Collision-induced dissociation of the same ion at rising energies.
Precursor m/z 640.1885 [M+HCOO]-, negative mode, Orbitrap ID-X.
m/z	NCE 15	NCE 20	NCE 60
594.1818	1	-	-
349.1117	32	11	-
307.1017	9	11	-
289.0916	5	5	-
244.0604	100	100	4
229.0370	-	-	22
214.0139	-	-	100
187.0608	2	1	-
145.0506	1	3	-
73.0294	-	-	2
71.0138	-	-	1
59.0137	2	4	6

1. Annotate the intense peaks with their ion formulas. 244.0604 C13H10NO4-
2. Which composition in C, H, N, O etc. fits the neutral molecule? C27H33NO14
3. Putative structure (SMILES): COc1c2ccoc2nc2c(OC)c(OC3OC(C)C(O)C(OC4OC(CO)C(O)C(O)C4O)C3OC(C)=O)ccc12
4. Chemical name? Haplosidine
5. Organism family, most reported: Rutaceae
